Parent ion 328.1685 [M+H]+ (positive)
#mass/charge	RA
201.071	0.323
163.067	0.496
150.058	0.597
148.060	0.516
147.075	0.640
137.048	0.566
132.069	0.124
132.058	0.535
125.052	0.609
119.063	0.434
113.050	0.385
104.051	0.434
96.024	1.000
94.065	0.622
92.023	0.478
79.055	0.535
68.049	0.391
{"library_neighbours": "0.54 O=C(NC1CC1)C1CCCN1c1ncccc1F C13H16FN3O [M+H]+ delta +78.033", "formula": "C16H18FN7", "smiles": "c1(F)cccnc1N1CCC(Nc2ccc3nnc(CC)n3n2)C1", "instrument": "Bruker timsTOF Pro 2", "collision_energy": "60 eV", "ccs": "179.1"}
